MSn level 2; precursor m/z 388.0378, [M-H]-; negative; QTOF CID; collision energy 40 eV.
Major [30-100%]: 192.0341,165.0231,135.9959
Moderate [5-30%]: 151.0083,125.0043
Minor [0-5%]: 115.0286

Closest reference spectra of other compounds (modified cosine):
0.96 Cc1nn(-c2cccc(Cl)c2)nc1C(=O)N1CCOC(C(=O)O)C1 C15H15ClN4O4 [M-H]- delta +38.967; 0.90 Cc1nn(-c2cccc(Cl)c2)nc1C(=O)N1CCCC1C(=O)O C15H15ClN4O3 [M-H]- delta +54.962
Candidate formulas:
C19H14F2NO2PS (0.0 ppm), C12H9F6N3O5 (+1.1 ppm), C17H13Cl2N5O2 (+1.1 ppm); 203 CHNOPSFCl formulas within 10 ppm
Candidate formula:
C17H13Cl2N5O2
Annotate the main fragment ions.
192.0341 C9H7ClN3-, 135.9959 C7H3ClN-, 115.0286 C7H3N2-
Functional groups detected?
amide, benzene ring, aryl chloride
Propose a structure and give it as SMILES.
Cc1nn(-c2cccc(Cl)c2)nc1C(=O)Nc1ccc(C(N)=O)c(Cl)c1
